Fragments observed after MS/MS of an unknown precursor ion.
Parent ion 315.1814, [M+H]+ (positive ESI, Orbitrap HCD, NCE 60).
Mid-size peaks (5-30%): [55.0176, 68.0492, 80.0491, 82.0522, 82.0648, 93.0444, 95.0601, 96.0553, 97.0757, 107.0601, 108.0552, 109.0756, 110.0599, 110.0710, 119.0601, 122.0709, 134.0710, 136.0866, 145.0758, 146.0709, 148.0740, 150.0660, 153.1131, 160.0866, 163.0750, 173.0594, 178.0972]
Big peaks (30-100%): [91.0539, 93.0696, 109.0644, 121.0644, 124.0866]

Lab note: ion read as [M+H]+, so M = 315.1814 - 1.0073 = 314.1741 Da.
A 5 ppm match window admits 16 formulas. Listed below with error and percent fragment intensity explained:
C17H22N4O2 -0.5 ppm, 100%
C14H23FN4O3 -4.1 ppm, 96%
C10H19FN10O +4.4 ppm, 98%
Rather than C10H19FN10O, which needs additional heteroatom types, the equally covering C17H22N4O2 is selected (-0.5 ppm, RDBE 9).
Major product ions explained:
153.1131 C7H13N4+, loss of C10H10O2
148.0740 C7H8N4+, loss of C10H15O2
136.0866 C7H10N3+, loss of C10H13NO2
124.0866 C6H10N3+, loss of C11H13NO2
121.0644 C8H9O+, loss of C9H14N4O
119.0601 C7H7N2+, loss of C10H16N2O2
109.0644 C7H9O+, loss of C10H14N4O
93.0696 C7H9+, loss of C10H14N4O2
91.0539 C7H7+, loss of C10H16N4O2
Which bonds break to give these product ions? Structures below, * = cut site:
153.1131 *Nc1cn[nH]c1C1CCNC1
136.0866 *c1cn[nH]c1C1CCNC1
121.0644 *COc1cccc(C)c1
109.0644 *Oc1cccc(C)c1
Here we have 3-(3-methylphenoxy)-N-[5-(pyrrolidin-3-yl)-1H-pyrazol-4-yl]propanamide, C17H22N4O2, whose SMILES is Cc1cccc(OCCC(=O)Nc2cn[nH]c2C2CCNC2)c1.
